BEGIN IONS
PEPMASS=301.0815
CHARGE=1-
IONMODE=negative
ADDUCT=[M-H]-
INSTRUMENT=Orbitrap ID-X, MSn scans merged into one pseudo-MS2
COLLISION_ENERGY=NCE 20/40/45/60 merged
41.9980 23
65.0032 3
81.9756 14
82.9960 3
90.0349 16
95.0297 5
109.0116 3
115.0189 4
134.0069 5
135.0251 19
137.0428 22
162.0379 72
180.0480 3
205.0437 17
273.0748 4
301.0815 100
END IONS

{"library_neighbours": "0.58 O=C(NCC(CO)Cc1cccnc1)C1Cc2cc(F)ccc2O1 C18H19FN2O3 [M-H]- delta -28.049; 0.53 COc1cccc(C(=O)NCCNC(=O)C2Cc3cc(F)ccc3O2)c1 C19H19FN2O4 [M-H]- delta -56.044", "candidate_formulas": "C16H15FN2OS (-0.4 ppm), C15H17ClF2O2 (+0.9 ppm), C19H14N2S (+3.3 ppm); 25 CHNOPSFCl formulas within 5 ppm", "formula": "C16H15FN2OS", "fragments": "205.0437 C10H9N2OS-; 162.0379 C9H8NS-; 137.0428 C8H9S-; 95.0297 C6H4F-; 41.9980 CNO-", "smiles": "O=C(NN=Cc1cccc(F)c1)c1csc2c1CCCC2"}
